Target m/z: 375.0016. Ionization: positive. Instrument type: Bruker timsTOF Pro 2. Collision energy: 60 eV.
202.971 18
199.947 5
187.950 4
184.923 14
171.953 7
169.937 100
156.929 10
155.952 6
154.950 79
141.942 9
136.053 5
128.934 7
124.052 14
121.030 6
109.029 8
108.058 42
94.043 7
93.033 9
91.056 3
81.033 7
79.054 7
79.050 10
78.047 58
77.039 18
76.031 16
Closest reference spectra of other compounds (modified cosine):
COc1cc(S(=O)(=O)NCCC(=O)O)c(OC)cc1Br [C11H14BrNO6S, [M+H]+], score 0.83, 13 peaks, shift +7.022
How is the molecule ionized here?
[M+H]+
Give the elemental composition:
C13H15BrN2O4S
Fragment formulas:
202.971 C7H8BrO2+; 199.947 C7H5BrO2+; 171.953 C6H5BrO+; 169.937 C6H3BrO+; 154.950 C6H4Br+; 136.053 C8H8O2+; 108.058 C7H8O+; 77.039 C6H5+
What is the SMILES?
COc1cc(S(=O)(=O)n2nc(C)cc2C)c(OC)cc1Br
